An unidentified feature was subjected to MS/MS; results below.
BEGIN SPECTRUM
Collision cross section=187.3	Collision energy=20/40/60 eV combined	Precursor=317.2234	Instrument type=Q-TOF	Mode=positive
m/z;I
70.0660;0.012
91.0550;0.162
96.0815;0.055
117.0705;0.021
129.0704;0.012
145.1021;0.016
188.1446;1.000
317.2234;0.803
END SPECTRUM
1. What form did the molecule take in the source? [M+H]+
2. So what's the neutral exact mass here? 316.2151
3. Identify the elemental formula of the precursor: C19H29N2O2+
4. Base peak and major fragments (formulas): 188.1446 C13H18N+, 96.0815 C6H10N+, 91.0550 C7H7+
5. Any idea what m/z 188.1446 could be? C13H18N+
6. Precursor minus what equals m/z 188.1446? C6H11NO2
7. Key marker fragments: 91.0550 = benzyl/tropylium
8. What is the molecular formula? C19H28N2O2
9. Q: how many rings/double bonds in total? 7
10. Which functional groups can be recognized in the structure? amide; tertiary amine; benzene ring; piperidine
11. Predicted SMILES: O=C(CN1CCC(Cc2ccccc2)CC1)NCC1CCCO1
